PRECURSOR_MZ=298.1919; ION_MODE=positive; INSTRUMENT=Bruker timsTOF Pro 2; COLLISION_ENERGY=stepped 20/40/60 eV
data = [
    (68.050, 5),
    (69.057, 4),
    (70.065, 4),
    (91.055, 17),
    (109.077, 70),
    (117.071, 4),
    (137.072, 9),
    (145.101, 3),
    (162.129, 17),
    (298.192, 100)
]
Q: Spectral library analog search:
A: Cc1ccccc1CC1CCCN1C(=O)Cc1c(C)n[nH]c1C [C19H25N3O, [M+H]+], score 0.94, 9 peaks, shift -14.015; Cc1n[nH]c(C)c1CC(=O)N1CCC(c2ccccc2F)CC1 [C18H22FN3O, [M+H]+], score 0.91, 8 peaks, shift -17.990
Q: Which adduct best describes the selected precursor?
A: [M+H]+
Q: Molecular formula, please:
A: C18H23N3O
Q: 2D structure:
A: Cc1n[nH]c(C)c1CC(=O)N1CCCC1Cc1ccccc1
